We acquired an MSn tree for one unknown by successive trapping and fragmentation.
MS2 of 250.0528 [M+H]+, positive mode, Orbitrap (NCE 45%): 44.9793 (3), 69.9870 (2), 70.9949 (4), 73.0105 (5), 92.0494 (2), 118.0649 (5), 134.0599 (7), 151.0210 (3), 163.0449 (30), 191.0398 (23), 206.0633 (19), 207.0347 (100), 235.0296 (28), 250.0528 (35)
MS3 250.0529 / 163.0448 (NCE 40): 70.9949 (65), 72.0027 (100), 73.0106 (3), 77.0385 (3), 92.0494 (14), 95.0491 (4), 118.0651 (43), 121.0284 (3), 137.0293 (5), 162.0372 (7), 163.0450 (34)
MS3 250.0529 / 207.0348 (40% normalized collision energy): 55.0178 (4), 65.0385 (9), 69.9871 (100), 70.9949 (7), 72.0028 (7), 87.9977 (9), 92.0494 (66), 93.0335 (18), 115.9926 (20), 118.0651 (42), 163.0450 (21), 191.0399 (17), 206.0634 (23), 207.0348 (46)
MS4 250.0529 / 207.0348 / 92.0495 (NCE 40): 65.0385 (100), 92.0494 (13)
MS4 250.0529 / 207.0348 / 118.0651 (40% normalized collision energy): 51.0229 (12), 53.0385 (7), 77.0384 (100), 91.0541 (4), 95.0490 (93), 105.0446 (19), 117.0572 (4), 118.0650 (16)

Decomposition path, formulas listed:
C12H12NO3S+, minus C3H3O3 gives C9H9NS+
C12H12NO3S+, minus C2H3O gives C10H9NO2S+
Formula	C12H11NO3S
Smiles	COc1cccc(-c2nc(C)c(C(=O)O)s2)c1
